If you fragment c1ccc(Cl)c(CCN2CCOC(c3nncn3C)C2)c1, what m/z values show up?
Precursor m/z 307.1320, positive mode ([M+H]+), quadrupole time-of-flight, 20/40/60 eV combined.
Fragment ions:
Intense (> 30 %): 307.1324 / 139.0315 / 103.0545
Moderate (5–30 %): 77.0387 / 210.0686 / 224.0838 / 110.0714
